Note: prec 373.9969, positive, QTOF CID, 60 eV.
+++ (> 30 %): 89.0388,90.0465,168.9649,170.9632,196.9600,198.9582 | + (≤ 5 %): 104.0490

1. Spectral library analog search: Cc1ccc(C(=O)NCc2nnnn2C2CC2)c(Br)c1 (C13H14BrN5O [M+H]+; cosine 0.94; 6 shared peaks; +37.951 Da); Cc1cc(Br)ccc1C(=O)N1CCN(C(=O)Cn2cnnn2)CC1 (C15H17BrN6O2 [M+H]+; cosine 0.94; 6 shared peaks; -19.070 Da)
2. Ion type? [M+H]+
3. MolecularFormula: C16H12BrN3OS
4. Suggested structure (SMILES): Cc1ccc(C(=O)Nc2nc(-c3ccccc3)ns2)c(Br)c1
